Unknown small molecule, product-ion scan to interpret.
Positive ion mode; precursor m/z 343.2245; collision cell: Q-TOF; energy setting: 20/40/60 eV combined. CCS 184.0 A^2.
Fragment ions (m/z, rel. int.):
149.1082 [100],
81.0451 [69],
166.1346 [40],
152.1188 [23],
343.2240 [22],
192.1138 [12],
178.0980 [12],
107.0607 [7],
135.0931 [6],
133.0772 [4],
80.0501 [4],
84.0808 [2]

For [M+H]+ the neutral molecule weighs 343.2245 - 1.0073 = 342.2172.
Of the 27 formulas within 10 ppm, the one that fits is C18H26N6O (+1.2 ppm, RDBE 9).
My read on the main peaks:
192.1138 C10H14N3O+, loss of C8H13N3
178.0980 C9H12N3O+, loss of C9H15N3
166.1346 C9H16N3+, loss of C9H11N3O
152.1188 C8H14N3+, loss of C10H13N3O
149.1082 C9H13N2+, loss of C9H14N4O
107.0607 C6H7N2+, loss of C12H20N4O
81.0451 C4H5N2+, loss of C14H22N4O
Name: N-[(1-cyclopentyl-1H-pyrazol-3-yl)methyl]-2-(1H-pyrazol-4-yl)piperidine-1-carboxamide; Formula: C18H26N6O; SMILES: O=C(NCc1ccn(C2CCCC2)n1)N1CCCCC1c1cn[nH]c1
